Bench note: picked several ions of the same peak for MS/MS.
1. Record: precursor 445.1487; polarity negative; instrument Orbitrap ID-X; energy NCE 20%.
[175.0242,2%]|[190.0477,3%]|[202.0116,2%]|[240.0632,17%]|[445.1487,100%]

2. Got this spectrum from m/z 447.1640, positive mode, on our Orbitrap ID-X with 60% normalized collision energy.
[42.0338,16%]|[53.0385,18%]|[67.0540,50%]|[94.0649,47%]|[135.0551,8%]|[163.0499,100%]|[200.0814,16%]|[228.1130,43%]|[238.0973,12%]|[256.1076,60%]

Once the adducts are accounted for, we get 446.1560 from 445.1487 as [M-H]-, 446.1567 from 447.1640 as [M+H]+.
Q: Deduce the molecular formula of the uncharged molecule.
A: C22H21F3N4O3
Q: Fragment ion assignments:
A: from the [M+H]+ precursor, 256.1076 C14H14N3O2+, 228.1130 C13H14N3O+, 94.0649 C6H8N+, 67.0540 C5H7+, 53.0385 C4H5+
Q: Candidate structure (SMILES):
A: c1(OC)ccc(C(F)(F)F)cc1NC(=O)C1CCCN(c2ccc(-c3ccco3)nn2)C1
